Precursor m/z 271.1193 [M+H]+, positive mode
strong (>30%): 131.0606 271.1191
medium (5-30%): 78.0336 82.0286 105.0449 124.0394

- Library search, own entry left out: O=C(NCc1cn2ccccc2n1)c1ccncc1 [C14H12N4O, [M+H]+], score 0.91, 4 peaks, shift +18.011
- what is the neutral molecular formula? C14H14N4O2
- Substructures: amide; pyridine; imidazole
- Which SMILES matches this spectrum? Cc1noc(C)c1C(=O)NCc1cn2ccccc2n1
- MS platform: Bruker timsTOF Pro 2
- Energy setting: 20/40/60 eV combined
- CCS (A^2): 163.8
